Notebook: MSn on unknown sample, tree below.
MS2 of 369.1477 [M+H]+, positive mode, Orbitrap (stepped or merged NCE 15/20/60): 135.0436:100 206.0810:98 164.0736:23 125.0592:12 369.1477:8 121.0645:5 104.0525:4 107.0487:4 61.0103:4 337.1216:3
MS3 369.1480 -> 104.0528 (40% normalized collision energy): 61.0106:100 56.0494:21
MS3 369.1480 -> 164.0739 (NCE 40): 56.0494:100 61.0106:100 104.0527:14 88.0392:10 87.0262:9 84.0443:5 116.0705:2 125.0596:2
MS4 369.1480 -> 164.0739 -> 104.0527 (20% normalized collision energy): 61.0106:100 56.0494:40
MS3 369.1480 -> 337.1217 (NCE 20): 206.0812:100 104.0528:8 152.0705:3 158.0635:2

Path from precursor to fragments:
C17H25N2O5S+ -(C13H15NO5)-> C4H10NS+
C17H25N2O5S+ -(C11H11NO3)-> C6H14NO2S+ -(C2H4O2)-> C4H10NS+
C17H25N2O5S+ -(CH4O)-> C16H21N2O4S+
{"formula": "C17H24N2O5S", "smiles": "COC(=O)C(CCSC)NC(=O)CCNC(=O)c1cccc(OC)c1"}
